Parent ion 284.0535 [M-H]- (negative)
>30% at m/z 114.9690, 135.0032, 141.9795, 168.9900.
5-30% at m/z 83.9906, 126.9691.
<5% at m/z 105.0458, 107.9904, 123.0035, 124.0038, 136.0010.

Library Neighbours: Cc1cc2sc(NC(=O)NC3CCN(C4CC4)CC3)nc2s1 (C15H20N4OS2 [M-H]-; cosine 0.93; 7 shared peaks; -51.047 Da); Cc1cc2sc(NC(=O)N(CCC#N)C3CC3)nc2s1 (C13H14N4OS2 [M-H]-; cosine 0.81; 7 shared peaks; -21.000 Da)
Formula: C11H15N3O2S2
Fragments: 168.9900 C6H5N2S2-; 141.9795 C5H4NS2-
Groups: alcohol, urea, thiophene, thiazole
Smiles: Cc1cc2sc(NC(=O)NC(C)(C)CO)nc2s1
Instrument: Bruker timsTOF Pro 2
Collision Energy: 40 eV
Ccs: 179.6
